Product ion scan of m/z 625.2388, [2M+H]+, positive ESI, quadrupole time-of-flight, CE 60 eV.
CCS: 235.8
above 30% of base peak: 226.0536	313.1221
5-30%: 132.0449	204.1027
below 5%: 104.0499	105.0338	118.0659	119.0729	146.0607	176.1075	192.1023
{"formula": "C14H20N2O4S", "groups": "amide, alcohol, sulfonamide, benzene ring", "smiles": "c1cc(CNS(=O)(=O)CC)ccc1C(=O)N1CC(C)(O)C1", "name": "N-{[4-(3-hydroxy-3-methylazetidine-1-carbonyl)phenyl]methyl}ethane-1-sulfonamide"}
